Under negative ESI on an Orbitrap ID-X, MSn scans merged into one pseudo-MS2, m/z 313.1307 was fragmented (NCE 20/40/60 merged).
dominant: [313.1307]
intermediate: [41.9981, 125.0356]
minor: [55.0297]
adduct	[M-H]-
formula	C16H18N4O3
smiles	Cn1c(=O)[nH]cc(C(=O)N2CC(N)C(c3ccccc3)C2)c1=O
